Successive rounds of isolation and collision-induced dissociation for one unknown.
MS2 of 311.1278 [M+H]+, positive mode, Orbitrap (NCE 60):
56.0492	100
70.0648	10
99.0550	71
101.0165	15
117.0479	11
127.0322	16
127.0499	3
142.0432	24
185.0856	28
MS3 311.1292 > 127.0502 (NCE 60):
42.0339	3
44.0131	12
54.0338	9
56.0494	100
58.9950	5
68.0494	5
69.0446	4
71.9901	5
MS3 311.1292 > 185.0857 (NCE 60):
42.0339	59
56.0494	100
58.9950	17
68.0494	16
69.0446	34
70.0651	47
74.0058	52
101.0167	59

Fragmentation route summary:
C12H19N6O2S+ -(C7H12N4S)-> C5H7N2O2+
C12H19N6O2S+ -(C5H6N2O2)-> C7H13N4S+
Formula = C12H18N6O2S
Smiles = Cc1nsc(N2CCN(C(=O)C3(NC(N)=O)CC3)CC2)n1
